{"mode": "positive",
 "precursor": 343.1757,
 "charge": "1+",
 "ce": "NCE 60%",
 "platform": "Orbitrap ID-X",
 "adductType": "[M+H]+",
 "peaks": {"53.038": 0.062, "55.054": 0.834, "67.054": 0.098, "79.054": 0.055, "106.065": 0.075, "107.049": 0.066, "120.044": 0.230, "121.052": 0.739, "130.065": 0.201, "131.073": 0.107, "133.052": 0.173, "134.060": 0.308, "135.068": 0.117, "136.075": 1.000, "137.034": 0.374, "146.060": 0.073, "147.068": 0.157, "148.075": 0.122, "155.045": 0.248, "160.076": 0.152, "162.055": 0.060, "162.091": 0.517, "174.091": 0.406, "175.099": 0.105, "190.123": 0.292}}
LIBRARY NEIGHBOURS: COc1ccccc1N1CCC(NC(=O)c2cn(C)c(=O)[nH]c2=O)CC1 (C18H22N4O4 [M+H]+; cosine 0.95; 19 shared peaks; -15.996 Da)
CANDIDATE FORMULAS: C14H26F3N2O2P (+0.1 ppm), C18H30O2S2 (-0.9 ppm), C18H22N4O3 (-2.2 ppm), C11H22N10OS (-4.2 ppm); 26 CHNOPSFCl formulas within 5 ppm
FORMULA: C18H22N4O3
FRAGMENTS: 174.091 C11H12NO+, 162.091 C10H12NO+, 137.034 C6H5N2O2+, 136.075 C8H10NO+, 55.054 C4H7+
SMILES: c1cc(C(=O)NC2CCN(c3ccccc3OC)CC2)nn(C)c1=O
